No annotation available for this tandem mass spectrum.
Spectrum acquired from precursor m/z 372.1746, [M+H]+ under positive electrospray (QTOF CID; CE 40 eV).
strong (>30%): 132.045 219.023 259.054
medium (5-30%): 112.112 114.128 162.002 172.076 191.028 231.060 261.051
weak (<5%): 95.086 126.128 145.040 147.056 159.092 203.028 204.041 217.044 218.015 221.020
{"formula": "C20H25N3O2S", "smiles": "C=CCn1c(SCC(=O)N2CCCCC2CC)nc2ccccc2c1=O"}
